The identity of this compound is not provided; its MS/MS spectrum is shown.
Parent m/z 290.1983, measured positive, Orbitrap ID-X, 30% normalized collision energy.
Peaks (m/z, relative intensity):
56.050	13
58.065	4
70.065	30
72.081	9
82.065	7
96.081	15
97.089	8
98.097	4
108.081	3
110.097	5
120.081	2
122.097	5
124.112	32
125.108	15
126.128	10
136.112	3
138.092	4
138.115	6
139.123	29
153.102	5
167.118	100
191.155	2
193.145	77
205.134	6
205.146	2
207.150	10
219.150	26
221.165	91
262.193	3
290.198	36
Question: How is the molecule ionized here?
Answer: [M+H]+
Question: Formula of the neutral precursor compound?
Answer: C15H23N5O
Question: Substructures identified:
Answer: lactam, tertiary amine, piperidine
Question: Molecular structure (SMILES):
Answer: O=C1C(N2CCCC(Cn3ccnn3)C2)CCN1C1CC1
